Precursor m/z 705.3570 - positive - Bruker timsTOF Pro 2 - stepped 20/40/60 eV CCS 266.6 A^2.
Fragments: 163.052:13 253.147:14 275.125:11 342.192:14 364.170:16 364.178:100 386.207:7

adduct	[2M+Na]+
formula	C18H23N5O2
smiles	CN(C)C(=O)OC1CCCN(c2cc(Nc3ccccc3)ncn2)C1
